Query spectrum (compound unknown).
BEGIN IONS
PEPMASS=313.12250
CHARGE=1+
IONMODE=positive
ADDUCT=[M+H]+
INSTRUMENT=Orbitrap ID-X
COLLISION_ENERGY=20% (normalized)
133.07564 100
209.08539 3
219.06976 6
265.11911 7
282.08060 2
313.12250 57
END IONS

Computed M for [M+H]+: 313.12250 - 1.0073 = 312.1152
Searched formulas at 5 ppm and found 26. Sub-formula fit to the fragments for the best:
C13H18FN4O2P +0.3 ppm, 94%
C14H18ClFN4O -0.3 ppm, 94%
C7H17F5N6S -1.1 ppm, 97%
C15H16N6S -1.6 ppm, 100%
C16H22Cl2N2 -2.5 ppm, 94%
The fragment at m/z 209.08539 argues against C7H17F5N6S, since only C15H16N6S gives a fit, namely C9H13N4S+.
Fragment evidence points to C15H16N6S; deviation -1.6 ppm, 11 rings plus double bonds.
Subformula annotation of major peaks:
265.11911 C14H13N6+, loss of methanethiol (CH4S)
219.06976 C10H11N4S+, loss of C5H6N2
209.08539 C9H13N4S+, loss of C6H4N2
133.07564 C8H9N2+, loss of C7H8N4S
Interpreted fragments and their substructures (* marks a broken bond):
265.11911 *c1ncc(C#N)c(N(C)C2CN(c3ccccn3)C2)n1
219.06976 *CC(C*)N(C)c1nc(SC)ncc1C#N
209.08539 *c1cnc(SC)nc1N(C)C1CN(*)C1
133.07564 *C1CN(c2ccccn2)C1
Solution: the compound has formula C15H16N6S and SMILES CSc1ncc(C#N)c(N(C)C2CN(c3ccccn3)C2)n1.
